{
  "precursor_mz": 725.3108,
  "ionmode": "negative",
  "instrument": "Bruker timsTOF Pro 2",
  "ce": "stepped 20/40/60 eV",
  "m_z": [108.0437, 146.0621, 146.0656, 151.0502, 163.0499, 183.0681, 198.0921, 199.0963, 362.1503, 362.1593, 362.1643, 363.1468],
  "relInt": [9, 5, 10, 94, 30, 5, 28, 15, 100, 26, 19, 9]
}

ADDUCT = [2M-H]-
FORMULA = C21H21N3O3
RDBE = 13
SMILES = COc1ccc2[nH]cc(C3=CCN(C(=O)c4ccc(C)[nH]c4=O)CC3)c2c1
